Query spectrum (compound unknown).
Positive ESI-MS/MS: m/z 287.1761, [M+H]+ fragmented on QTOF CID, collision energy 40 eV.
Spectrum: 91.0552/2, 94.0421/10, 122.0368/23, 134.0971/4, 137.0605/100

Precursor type [M+H]+; M(neutral) = 287.1761 - 1.0073 = 286.1688 Da.
Candidates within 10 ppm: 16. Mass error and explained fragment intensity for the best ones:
C10H22N8S 0.0 ppm, 100%
C17H22N2O2 +2.4 ppm, 100%
C12H23ClN6 +5.4 ppm, 100%
Fragment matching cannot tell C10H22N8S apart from C17H22N2O2; the correct formula is C17H22N2O2 (+2.4 ppm, RDBE 8).
So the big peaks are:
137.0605 C8H9O2+, loss of C9H14N2
134.0971 C9H12N+, loss of C8H11NO2
122.0368 C7H6O2+, loss of C10H17N2
94.0421 C6H6O+, loss of C11H17N2O
Structural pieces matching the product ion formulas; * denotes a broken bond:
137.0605 *Cc1ccc(OC)c(O)c1
134.0971 *Cc1cccc(N(C)C)c1
122.0368 *c1ccc(OC)c(O)c1
94.0421 *c1ccc(*)c(O)c1
Result: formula C17H22N2O2, SMILES COc1ccc(CNCc2cccc(N(C)C)c2)cc1O
